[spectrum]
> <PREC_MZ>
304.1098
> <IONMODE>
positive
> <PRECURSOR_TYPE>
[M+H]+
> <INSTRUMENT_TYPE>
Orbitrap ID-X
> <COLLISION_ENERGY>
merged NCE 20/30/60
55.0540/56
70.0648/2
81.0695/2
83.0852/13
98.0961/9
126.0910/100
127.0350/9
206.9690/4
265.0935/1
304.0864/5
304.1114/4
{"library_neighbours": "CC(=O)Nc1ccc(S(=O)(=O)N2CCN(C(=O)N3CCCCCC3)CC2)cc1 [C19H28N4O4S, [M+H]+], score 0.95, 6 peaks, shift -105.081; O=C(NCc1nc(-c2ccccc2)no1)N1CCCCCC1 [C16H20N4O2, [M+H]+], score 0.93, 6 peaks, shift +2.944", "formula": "C17H18ClNO2", "fragments": "126.0910 C7H12NO+; 98.0961 C6H12N+; 83.0852 C6H11+; 55.0540 C4H7+", "name": "1-chloro-2-naphthyl 1-azepanecarboxylate", "smiles": "C1CCCCCN1C(=O)Oc1ccc2ccccc2c1Cl"}
